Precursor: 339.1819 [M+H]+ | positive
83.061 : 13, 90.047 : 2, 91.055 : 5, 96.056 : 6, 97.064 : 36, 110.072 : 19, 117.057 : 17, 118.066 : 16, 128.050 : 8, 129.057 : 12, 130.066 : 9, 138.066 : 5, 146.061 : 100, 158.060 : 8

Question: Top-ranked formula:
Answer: C19H22N4O2
Question: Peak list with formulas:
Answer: 146.061 C9H8NO+; 117.057 C8H7N+; 110.072 C5H8N3+
Question: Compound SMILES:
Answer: Cc1cc(NC(=O)COc2ccc3ncccc3c2)n(C(C)(C)C)n1
Question: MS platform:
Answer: Bruker timsTOF Pro 2
Question: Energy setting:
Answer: 60 eV
Question: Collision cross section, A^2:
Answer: 192.2
